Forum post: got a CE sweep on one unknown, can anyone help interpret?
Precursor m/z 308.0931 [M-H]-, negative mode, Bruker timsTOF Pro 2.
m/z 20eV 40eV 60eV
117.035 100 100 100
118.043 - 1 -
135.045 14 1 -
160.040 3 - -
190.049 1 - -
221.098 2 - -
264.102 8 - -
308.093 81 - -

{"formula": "C18H15NO4", "smiles": "O=C(NCCc1ccc(C(=O)O)cc1)c1coc2ccccc12", "name": "4-{2-[(1-benzofuran-3-yl)formamido]ethyl}benzoic acid"}
